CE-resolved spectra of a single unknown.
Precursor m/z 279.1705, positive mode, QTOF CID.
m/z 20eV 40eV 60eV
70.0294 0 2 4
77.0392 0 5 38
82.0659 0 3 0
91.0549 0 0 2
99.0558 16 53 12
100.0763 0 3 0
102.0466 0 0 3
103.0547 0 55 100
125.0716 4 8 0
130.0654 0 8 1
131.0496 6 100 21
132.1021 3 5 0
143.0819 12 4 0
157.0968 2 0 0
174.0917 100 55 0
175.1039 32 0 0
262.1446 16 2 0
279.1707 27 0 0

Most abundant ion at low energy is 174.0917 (C11H12NO+); at high energy it is 103.0547 (C8H7+).
1. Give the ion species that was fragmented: [M+H]+
2. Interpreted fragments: 262.1446 C15H20NO3+; 174.0917 C11H12NO+; 143.0819 C6H11N2O2+; 131.0496 C9H7O+; 103.0547 C8H7+; 99.0558 C4H7N2O+; 77.0392 C6H5+
3. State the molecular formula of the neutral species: C15H22N2O3
4. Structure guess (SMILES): COCC(O)CN1CCNC(=O)CC1c1ccccc1
